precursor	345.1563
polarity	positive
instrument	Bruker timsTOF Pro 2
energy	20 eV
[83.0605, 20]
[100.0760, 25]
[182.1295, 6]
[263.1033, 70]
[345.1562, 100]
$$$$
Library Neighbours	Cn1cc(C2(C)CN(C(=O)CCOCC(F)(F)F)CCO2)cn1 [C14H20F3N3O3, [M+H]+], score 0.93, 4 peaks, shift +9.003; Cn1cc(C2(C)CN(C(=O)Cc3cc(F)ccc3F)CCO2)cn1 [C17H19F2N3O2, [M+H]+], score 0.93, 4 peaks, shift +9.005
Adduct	[M+H]+
Formula	C17H20N4O4
Fragments	263.1033 C13H15N2O4+, 100.0760 C5H10NO+, 83.0605 C4H7N2+
Smiles	Cn1cc(C2(C)CN(C(=O)Cc3cccc([N+](=O)[O-])c3)CCO2)cn1
Name	1-[2-methyl-2-(1-methyl-1H-pyrazol-4-yl)morpholin-4-yl]-2-(3-nitrophenyl)ethan-1-one
